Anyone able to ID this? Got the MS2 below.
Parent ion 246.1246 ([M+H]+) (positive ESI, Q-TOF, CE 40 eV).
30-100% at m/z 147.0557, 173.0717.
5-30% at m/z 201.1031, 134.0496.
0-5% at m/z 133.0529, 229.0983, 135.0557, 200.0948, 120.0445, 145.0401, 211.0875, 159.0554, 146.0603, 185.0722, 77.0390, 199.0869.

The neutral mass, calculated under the [M+H]+ assumption, is 246.1246 - 1.0073 = 245.1173 Da.
Note: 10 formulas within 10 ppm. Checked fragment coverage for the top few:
C10H16FN3O3 -1.0 ppm, 19%
C5H17ClFN7O +2.5 ppm, 42%
C13H15N3O2 +3.7 ppm, 96%
C8H16ClN7 +7.1 ppm, 79%
Flag: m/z 201.1031 has no C8H16ClN7-derived formula; C13H15N3O2 gives C12H13N2O+.
Formula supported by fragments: C13H15N3O2, +3.7 ppm, RDBE 8.
Consistent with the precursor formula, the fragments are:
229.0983 C13H13N2O2+, loss of ammonia (H3N)
201.1031 C12H13N2O+, loss of formamide (or NH3 + CO) (CH3NO)
200.0948 C12H12N2O+, loss of CH4NO
173.0717 C10H9N2O+, loss of C3H7NO
147.0557 C8H7N2O+, loss of C5H9NO
135.0557 C7H7N2O+, loss of C6H9NO
134.0496 C7H6N2O+, loss of C6H10NO
Hit: 1-(1,3-benzoxazol-2-yl)piperidine-4-carboxamide, C13H15N3O2, NC(=O)C1CCN(c2nc3ccccc3o2)CC1
